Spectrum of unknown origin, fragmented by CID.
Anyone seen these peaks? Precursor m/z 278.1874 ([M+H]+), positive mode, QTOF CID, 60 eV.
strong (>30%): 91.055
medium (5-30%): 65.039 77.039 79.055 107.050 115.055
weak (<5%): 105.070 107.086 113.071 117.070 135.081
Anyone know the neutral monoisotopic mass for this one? 277.1790. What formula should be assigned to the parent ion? C15H24N3O2+. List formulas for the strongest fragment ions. 107.050 C7H7O+; 91.055 C7H7+; 79.055 C6H7+; 77.039 C6H5+; 65.039 C5H5+. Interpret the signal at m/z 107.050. C7H7O+. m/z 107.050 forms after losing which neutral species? C8H17N3O. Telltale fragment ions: 91.055 = benzyl/tropylium, 77.039 = phenyl. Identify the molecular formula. C15H23N3O2. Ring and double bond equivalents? 6. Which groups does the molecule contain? tertiary amine; urea; benzene ring. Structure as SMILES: CCOc1ccccc1CN(C)CCN1CCNC1=O.
